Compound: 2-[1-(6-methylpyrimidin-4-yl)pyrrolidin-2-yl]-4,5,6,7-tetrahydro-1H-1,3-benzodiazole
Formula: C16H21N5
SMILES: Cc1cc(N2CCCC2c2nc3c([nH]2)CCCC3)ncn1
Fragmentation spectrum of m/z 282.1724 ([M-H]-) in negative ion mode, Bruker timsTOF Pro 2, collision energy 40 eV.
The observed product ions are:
81.045:16.6;
108.058:100.0;
133.076:53.3;
161.108:31.4
